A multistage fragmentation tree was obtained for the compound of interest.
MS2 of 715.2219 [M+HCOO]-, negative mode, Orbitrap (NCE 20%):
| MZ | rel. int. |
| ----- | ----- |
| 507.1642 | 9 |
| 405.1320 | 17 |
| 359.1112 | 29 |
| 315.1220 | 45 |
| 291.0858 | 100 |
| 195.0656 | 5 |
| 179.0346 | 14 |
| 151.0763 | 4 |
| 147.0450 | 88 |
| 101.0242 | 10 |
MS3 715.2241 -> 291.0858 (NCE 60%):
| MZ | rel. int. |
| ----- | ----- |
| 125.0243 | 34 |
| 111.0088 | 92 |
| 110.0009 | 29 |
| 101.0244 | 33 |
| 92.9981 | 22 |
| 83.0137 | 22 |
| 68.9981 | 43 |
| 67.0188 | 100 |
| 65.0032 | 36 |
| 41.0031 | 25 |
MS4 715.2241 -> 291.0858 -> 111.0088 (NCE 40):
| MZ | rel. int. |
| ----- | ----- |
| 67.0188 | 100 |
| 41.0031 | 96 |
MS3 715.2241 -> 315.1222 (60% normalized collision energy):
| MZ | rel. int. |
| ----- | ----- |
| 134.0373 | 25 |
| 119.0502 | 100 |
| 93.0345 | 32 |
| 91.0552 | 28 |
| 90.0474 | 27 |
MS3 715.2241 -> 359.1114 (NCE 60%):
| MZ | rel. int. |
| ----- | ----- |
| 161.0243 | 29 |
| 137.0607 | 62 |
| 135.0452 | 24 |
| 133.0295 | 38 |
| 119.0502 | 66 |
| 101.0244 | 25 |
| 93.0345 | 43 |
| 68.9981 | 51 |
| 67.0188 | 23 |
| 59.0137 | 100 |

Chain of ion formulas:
C35H39O16- -(C20H24O10)-> C15H15O6- -(C10H12O3)-> C5H3O3-
C35H39O16- -(C17H20O11)-> C18H19O5-
C35H39O16- -(C16H20O9)-> C19H19O7-
Which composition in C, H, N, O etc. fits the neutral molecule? C34H38O14. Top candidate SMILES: COC(=O)C1=COC(OC2OC(CO)C(O)C(O)C2O)C(=CCOC(=O)C=Cc2ccccc2)C1CC(=O)OCCc1ccc(O)cc1.
